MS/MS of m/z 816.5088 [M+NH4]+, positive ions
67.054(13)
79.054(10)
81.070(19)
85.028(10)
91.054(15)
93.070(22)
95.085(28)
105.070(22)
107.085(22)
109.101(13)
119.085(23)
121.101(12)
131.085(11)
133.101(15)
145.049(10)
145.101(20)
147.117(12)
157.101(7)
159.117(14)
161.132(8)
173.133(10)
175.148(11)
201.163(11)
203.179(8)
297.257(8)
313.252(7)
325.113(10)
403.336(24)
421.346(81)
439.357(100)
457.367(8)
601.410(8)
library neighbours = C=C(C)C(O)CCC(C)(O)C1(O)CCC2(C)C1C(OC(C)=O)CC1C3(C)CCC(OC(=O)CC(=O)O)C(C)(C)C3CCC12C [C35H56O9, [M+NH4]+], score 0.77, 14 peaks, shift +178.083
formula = C42H70O14
precursor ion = C42H74NO14+
class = Steroidal glycosides
groups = alcohol; glycoside; steroid-type tetracycle
name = (24Z)-26-(Hexopyranosyloxy)-1,21-dihydroxy-9,19-cyclolanost-24-en-3-yl hexopyranoside
smiles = CC(=CCCC(CO)C1CCC2(C)C3CCC4C(C)(C)C(OC5OC(CO)C(O)C(O)C5O)CC(O)C45CC35CCC12C)COC1OC(CO)C(O)C(O)C1O
instrument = Orbitrap ID-X
collision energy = stepped or merged NCE 15/20/60
